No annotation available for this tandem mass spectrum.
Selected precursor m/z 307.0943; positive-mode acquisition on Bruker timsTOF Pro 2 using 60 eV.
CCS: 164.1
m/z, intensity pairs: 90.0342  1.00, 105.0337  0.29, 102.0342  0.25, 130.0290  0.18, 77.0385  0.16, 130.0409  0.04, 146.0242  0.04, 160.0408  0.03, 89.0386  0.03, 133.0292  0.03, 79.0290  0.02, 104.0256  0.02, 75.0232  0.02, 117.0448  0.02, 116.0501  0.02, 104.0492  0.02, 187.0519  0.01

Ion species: [M+H]+. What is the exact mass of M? 306.0865. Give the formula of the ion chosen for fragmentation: C15H11N6O2+. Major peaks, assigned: 130.0290 C8H4NO+, 77.0385 C6H5+. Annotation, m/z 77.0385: C6H5+. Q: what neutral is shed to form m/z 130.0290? C7H7N5O. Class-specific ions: 77.0385 = phenyl. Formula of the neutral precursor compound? C15H10N6O2. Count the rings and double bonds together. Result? 14. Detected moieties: benzene ring. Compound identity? 2-{5-[2-(5-methyl-1,3,4-oxadiazol-2-yl)phenyl]-1,2,4-oxadiazol-3-yl}pyrazine. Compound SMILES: c1ccc(-c2nc(-c3cnccn3)no2)c(-c2nnc(C)o2)c1.
